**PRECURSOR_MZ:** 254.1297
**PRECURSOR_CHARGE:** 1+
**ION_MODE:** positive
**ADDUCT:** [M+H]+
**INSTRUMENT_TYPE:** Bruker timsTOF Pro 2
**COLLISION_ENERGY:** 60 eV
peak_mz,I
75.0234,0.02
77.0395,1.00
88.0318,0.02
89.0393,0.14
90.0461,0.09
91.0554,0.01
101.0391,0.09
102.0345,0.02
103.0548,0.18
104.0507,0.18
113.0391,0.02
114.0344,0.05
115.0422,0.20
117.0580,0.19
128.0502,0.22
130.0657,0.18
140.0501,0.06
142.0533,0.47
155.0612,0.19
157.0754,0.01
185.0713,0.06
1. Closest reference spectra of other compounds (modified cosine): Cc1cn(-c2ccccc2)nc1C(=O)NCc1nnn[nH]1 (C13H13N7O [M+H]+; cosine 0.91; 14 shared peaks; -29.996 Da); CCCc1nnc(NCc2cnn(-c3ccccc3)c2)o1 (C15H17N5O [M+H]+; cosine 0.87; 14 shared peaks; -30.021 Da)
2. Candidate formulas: C12H16FN3O2 (-0.9 ppm), C15H15N3O (+3.6 ppm), C14H20ClNO (-3.6 ppm), C7H19N5O3S (+6.2 ppm), C11H21ClFNO2 (-8.1 ppm); 12 CHNOPSFCl formulas within 10 ppm
3. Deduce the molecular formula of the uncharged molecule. C15H15N3O
4. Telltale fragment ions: 77.0395 = phenyl
5. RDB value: 10
6. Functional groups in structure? amide, benzene ring, pyrazole, alkyne
7. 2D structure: C#CCN(C)C(=O)c1nn(-c2ccccc2)cc1C
8. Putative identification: N,4-dimethyl-1-phenyl-N-(prop-2-yn-1-yl)-1H-pyrazole-3-carboxamide
